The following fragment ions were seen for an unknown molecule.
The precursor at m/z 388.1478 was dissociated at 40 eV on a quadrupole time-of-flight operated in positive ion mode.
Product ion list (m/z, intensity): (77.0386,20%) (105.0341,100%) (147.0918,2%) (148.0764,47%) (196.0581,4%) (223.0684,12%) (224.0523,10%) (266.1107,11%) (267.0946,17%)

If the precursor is [M+H]+, then M = 388.1478 - 1.0073 = 387.1405 Da.
Mass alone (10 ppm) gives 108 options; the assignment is C20H19F2N3O3, error +2.8 ppm, RDBE 12.
The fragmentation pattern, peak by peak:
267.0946 C13H13F2N2O2+, loss of C7H7NO
266.1107 C13H14F2N3O+, loss of C7H6O2
224.0523 C11H8F2NO2+, loss of C9H12N2O
223.0684 C11H9F2N2O+, loss of C9H11NO2
196.0581 C10H8F2NO+, loss of C10H12N2O2
77.0386 C6H5+, loss of C14H15F2N3O3; phenyl
Structural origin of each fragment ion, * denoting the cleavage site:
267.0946 *CCNC(=O)C1CCN(c2ccc(F)c(F)c2)C1=O
224.0523 *C(=O)C1CCN(c2ccc(F)c(F)c2)C1=O
196.0581 *C1CCN(c2ccc(F)c(F)c2)C1=O
77.0386 *c1ccccc1
Verdict: O=C(NCCNC(=O)C1CCN(c2ccc(F)c(F)c2)C1=O)c1ccccc1 (formula C20H19F2N3O3).
